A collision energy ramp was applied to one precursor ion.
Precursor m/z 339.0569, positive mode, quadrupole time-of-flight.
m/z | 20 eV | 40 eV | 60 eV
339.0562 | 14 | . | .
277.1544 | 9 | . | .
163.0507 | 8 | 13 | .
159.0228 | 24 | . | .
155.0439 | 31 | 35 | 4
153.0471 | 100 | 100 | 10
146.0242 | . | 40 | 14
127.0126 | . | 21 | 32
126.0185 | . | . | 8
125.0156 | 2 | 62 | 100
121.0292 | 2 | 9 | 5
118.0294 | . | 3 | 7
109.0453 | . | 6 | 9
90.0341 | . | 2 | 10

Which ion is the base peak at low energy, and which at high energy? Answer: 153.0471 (C9H10Cl+) and 125.0156 (C7H6Cl+), respectively.
1. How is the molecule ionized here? [M+H]+
2. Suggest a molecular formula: C15H15ClN2O3S
3. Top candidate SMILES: c1sc(CNC(=O)C(C)(C)c2ccc(Cl)cc2)nc1C(=O)O
4. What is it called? 2-{[2-(4-chlorophenyl)-2-methylpropanamido]methyl}-1,3-thiazole-4-carboxylic acid
